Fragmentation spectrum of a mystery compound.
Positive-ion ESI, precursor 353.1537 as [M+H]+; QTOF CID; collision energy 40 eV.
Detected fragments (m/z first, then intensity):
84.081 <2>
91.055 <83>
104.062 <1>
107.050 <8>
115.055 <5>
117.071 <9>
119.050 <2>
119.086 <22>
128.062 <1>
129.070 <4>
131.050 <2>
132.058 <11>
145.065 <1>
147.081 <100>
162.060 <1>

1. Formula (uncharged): C17H24N2O4S
2. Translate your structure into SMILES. N(C(=O)C1(c2ccccc2OC)CC1)C1CCN(S(C)(=O)=O)CC1
